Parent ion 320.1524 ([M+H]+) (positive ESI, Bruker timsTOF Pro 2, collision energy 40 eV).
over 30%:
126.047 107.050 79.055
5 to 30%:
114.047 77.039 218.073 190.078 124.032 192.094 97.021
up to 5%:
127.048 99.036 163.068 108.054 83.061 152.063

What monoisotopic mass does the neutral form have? 319.1445
Give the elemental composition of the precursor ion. C15H19FN5O2+
What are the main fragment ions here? 192.094 C10H11FN3+, 190.078 C10H9FN3+, 163.068 C9H8FN2+, 126.047 C5H5FN3+, 124.032 C5H3FN3+, 114.047 C4H5FN3+, 99.036 C4H4FN2+, 97.021 C4H2FN2+
How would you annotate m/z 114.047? C4H5FN3+
Loss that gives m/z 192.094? C5H8N2O2
Write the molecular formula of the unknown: C15H18FN5O2
What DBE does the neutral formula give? 9
Q: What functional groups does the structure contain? alcohol, aniline nitrogen, pyrimidine, aryl fluoride
Elucidated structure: OC1CC(c2nc(C3CC3)no2)CC1CNc1ncc(F)cn1
